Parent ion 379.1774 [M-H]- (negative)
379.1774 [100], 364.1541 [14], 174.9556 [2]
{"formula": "C21H24N4O3", "smiles": "COc1ccc2[nH]cc(CC(=O)N3CCN(C(=O)c4cccn4C)CC3)c2c1", "instrument": "Orbitrap ID-X", "collision_energy": "NCE 20%"}
